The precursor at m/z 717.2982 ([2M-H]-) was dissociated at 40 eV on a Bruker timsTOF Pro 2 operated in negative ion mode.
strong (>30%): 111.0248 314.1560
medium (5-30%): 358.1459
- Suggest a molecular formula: C20H22FNO4
- Can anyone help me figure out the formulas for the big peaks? 358.1459 C20H21FNO4-, 314.1560 C19H21FNO2-, 111.0248 C6H4FO-
- Structure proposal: COc1cccc(C(C(=O)O)N2CCC(Oc3cccc(F)c3)CC2)c1
- Substance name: 2-[4-(3-fluorophenoxy)piperidin-1-yl]-2-(3-methoxyphenyl)acetic acid
